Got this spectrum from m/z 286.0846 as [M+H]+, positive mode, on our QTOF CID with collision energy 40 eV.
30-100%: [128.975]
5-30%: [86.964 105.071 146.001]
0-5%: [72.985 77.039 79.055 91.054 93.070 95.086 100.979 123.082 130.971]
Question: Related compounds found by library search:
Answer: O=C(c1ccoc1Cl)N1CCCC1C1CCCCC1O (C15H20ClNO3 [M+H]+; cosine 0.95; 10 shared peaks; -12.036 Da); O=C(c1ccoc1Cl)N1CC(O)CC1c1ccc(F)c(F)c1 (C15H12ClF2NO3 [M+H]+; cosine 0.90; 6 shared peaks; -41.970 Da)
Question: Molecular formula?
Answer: C13H16ClNO4
Question: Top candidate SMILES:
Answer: O=C(NC1CC(O)C12CCOCC2)c1ccoc1Cl
